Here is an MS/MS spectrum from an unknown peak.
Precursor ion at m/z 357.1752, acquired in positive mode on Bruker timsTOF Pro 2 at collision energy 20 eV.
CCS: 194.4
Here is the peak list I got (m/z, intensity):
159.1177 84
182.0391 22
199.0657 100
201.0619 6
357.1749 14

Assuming [M+H]+, what neutral mass results? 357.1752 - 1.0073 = 356.1679 Da.
formula_candidates=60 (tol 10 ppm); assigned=C19H24N4OS; error=+2.4 ppm; rdbe=10
Taking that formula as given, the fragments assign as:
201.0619 C12H11NS+, loss of C7H14N3O
199.0657 C7H11N4OS+, loss of C12H14
182.0391 C7H8N3OS+, loss of C12H17N
159.1177 C12H15+, loss of C7H10N4OS
Which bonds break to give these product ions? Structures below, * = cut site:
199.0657 *NC(=O)CSc1nncn1C1CC1
182.0391 *C(=O)CSc1nncn1C1CC1
159.1177 *C(C)c1ccc2c(c1)CCCC2
Spectrum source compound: CC(NC(=O)CSc1nncn1C1CC1)c1ccc2c(c1)CCCC2, C19H24N4OS.
